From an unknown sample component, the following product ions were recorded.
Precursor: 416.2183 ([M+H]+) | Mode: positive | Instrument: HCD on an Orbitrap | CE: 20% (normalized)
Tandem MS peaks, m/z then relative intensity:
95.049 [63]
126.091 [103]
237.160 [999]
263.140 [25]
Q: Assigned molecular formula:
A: C22H29N3O5
Q: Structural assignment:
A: COC(=O)c1c(C)[nH]c(C(=O)N2CCC(CC(=O)NCc3ccc(C)o3)CC2)c1C
